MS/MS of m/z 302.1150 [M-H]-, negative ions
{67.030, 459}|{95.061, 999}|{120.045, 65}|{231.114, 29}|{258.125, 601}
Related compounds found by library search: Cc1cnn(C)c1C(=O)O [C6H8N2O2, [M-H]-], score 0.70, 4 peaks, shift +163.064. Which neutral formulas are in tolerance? C15H17N3O4 (+1.2 ppm), C11H21F3NO3P (+3.8 ppm), C9H18N7O3P (+4.6 ppm); 19 CHNOPSFCl formulas within 5 ppm. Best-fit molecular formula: C15H17N3O4. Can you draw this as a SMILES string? CCn1cc(C(=O)NC(C(=O)O)c2ccc(OC)cc2)cn1. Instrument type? Orbitrap ID-X, MSn scans merged into one pseudo-MS2. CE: merged NCE 15/20/40/60.
